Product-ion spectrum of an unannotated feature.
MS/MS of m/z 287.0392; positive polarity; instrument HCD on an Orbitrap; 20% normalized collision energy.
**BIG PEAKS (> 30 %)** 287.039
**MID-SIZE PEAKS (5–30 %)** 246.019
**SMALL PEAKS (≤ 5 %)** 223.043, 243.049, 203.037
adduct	[M+H]+
formula	C12H9ClF2N2O2
smiles	Cc1nn(-c2cccc(Cl)c2)c(C(F)F)c1C(=O)O
